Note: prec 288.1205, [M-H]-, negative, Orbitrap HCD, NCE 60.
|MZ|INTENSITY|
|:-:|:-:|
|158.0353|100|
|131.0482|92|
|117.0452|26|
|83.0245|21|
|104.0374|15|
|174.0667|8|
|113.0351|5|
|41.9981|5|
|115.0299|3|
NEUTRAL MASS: 289.1287
FORMULA: C12H15N7O2
FRAGMENTS: 117.0452 C7H5N2-, 113.0351 C4H5N2O2-, 83.0245 C3H3N2O-, 41.9981 CNO-
DIAGNOSTIC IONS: 41.9981 = cyanate
SMILES: Cn1nnnc1-c1cccc(NC(=O)CNC(=O)CN)c1
